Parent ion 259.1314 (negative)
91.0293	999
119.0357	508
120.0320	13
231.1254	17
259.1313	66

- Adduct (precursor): [M-H]-
- Calculate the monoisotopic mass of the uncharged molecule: 260.1386
- Formula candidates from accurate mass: C12H16N6O (+0.5 ppm), C14H19F3O (-0.5 ppm), C11H21ClN4O (-6.6 ppm); 14 CHNOPSFCl formulas within 10 ppm
- what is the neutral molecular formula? C12H16N6O
- Functional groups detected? amide; tertiary amine; pyridine; piperidine
- Putative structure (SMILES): n1c(C(=O)NC2CCN(C)CC2)ccc2[nH]nnc12
- Which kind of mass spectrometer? Bruker timsTOF Pro 2
- Energy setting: 40 eV
- Collision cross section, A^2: 168.0
